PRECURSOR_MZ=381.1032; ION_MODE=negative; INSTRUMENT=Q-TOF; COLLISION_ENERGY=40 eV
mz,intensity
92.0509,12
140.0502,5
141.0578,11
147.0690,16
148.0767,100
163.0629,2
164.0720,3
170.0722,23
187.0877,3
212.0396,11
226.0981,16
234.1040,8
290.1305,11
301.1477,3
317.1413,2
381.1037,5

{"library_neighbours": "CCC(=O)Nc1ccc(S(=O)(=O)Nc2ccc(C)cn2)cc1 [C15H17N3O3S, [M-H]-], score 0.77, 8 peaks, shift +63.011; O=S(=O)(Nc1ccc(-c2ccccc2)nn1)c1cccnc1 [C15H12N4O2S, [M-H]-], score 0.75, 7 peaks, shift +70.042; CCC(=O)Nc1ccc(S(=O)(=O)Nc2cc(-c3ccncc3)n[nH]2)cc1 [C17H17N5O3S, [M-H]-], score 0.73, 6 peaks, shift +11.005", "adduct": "[M-H]-", "candidate_formulas": "C12H23F4N2O3PS (+0.4 ppm), C19H18N4O3S (+1.3 ppm), C18H17F3N2O4 (-9.3 ppm); 154 CHNOPSFCl formulas within 10 ppm", "formula": "C19H18N4O3S", "fragments": "212.0396 C9H10NO3S-, 170.0722 C10H8N3-, 148.0767 C9H10NO-, 92.0509 C6H6N-", "smiles": "CCC(=O)Nc1ccc(S(=O)(=O)Nc2ccc(-c3ccccc3)nn2)cc1", "name": "N-{4-[(6-phenylpyridazin-3-yl)sulfamoyl]phenyl}propanamide"}
